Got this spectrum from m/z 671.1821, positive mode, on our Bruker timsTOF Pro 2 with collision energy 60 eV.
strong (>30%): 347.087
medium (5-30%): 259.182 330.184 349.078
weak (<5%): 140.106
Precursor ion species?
[2M+Na]+
Predicted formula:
C15H20N2O2S2
State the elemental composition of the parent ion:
C30H40N4NaO4S4+
Give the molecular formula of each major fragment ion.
140.106 C8H14NO+
Annotated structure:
CN(Cc1cccs1)C(=O)C1CSCN1C(=O)C1CCC1
